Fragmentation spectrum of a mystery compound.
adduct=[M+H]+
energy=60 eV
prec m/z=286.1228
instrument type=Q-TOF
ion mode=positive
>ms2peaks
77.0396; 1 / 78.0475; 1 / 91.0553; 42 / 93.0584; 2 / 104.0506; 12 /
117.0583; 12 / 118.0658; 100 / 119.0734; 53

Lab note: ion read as [M+H]+, so M = 286.1228 - 1.0073 = 285.1155 Da.
Taking C12H19N3O3S from the 29 candidates at 10 ppm (+2.8 ppm error, RDBE 5).
Annotated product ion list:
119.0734 C8H9N+, loss of C4H11N2O3S
118.0658 C8H8N+, loss of C4H12N2O3S
117.0583 C8H7N+, loss of C4H13N2O3S
91.0553 C7H7+, loss of C5H13N3O3S; benzyl/tropylium
Pretty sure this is CCNC(=O)NC(C)c1ccccc1NS(C)(=O)=O - formula checks out as C12H19N3O3S.
